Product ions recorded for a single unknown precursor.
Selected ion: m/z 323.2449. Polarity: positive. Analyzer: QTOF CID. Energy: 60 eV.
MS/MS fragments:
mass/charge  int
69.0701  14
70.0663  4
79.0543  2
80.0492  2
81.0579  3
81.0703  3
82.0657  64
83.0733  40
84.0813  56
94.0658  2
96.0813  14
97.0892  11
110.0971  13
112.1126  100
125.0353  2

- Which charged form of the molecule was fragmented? [M+H]+
- Neutral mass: 322.2369
- Parent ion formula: C17H31N4O2+
- Peak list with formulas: 112.1126 C7H14N+, 84.0813 C5H10N+, 82.0657 C5H8N+
- Determine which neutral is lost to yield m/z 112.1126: C10H17N3O2
- Candidate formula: C17H30N4O2
- Report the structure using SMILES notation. CC1CN(C)CCC1N(C)C(=O)CCc1nc(C(C)(C)C)no1
